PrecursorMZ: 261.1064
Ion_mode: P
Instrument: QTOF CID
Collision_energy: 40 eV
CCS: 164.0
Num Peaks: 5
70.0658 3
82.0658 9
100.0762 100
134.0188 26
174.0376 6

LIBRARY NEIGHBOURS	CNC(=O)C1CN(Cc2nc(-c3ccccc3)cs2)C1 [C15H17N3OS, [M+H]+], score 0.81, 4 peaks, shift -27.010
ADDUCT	[M+H]+
NEUTRAL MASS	260.0983
CANDIDATE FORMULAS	C6H18ClFN6S (+1.9 ppm), C14H16N2OS (+3.0 ppm), C8H18F2N2O3S (-5.8 ppm), C7H13FN8S (+9.0 ppm); 25 CHNOPSFCl formulas within 10 ppm
FORMULA	C14H16N2OS
DIAGNOSTIC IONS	70.0658 = pyrrolinium (proline/pyrrolidine immonium)
GROUPS	alcohol, tertiary amine, benzene ring, pyrrolidine, thiazole
SMILES	OC1CCN(Cc2nc(-c3ccccc3)cs2)C1
